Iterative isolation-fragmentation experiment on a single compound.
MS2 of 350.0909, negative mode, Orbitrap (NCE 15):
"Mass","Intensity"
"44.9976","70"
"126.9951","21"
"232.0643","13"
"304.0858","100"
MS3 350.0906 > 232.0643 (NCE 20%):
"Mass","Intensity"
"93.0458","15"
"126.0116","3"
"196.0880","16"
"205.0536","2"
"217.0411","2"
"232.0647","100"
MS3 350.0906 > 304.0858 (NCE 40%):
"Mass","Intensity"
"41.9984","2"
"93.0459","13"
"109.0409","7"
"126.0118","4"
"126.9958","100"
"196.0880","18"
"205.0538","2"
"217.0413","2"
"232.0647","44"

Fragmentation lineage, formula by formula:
C16H17ClN3O4- -(C4H6O4)-> C12H11ClN3-
C16H17ClN3O4- -(CH2O2)-> C15H15ClN3O2-
ADDUCT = [M+HCOO]-
FORMULA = C15H16ClN3O2
SMILES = Cc1cc(CNC(=O)C(C)Oc2cccc(Cl)c2)ncn1
